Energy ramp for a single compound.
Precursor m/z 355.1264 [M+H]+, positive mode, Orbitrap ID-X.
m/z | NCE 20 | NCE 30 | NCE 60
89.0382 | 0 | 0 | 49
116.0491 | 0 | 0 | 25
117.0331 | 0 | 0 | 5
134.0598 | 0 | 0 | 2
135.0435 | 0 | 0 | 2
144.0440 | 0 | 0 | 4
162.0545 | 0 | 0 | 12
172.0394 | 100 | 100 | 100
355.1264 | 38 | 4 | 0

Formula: C17H17F3N2O3
Smiles: O=C(c1ccc(-c2cnco2)cc1)N1CCCC(O)(C(F)(F)F)CC1
